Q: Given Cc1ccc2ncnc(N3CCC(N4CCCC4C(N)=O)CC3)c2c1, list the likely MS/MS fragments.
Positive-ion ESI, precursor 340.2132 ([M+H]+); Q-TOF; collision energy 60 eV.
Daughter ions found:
(172.087 m/z, 100)
(157.064 m/z, 40)
(143.061 m/z, 32)
(145.077 m/z, 28)
(118.066 m/z, 7)
(226.134 m/z, 6)
(116.050 m/z, 5)
(108.081 m/z, 4)
(110.097 m/z, 4)
(171.081 m/z, 4)
(184.088 m/z, 4)
(130.052 m/z, 4)
